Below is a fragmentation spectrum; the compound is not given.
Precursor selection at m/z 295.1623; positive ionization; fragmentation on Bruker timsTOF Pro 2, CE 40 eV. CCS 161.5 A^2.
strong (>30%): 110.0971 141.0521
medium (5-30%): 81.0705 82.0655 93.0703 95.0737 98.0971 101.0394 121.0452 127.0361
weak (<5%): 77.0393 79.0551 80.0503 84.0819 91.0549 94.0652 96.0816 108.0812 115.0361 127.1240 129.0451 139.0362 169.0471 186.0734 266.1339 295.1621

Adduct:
[M+H]+
Formula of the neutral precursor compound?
C16H20F2N2O
Exam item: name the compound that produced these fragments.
N-{6-azaspiro[2.5]octan-1-yl}-3-(2,3-difluorophenyl)propanamide
Annotated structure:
O=C(CCc1cccc(F)c1F)NC1CC12CCNCC2
